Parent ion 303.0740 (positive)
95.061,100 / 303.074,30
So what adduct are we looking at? [M+H]+. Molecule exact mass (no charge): 302.0660. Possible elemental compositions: C11H15N2O6P (-0.2 ppm), C14H14N4S2 (+2.4 ppm), C9H20FN2O2PS2 (-6.8 ppm), C9H12FN6O3P (-8.4 ppm), C11H15F4O3P (-9.2 ppm); 64 CHNOPSFCl formulas within 10 ppm. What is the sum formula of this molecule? C14H14N4S2. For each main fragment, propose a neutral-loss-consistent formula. 95.061 C5H7N2+. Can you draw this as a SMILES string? Cn1cnc(CSc2ncnc3sc4c(c23)CCC4)c1. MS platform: Bruker timsTOF Pro 2. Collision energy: 20 eV. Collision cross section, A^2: 165.8.
